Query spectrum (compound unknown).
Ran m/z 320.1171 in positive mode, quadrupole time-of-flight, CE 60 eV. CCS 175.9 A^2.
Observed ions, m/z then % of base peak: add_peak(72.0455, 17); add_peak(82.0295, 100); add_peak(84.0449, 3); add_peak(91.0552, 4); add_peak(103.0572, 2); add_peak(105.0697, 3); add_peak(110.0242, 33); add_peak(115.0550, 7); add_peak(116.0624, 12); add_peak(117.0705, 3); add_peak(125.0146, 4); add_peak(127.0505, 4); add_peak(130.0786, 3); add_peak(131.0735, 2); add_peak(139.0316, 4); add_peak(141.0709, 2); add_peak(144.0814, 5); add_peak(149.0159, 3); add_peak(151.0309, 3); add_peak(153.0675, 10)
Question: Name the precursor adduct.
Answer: [M+H]+
Question: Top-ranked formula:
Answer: C16H18ClN3O2
Question: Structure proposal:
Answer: Cc1cc(C(=O)NCCN2CCc3c(Cl)cccc3C2)on1
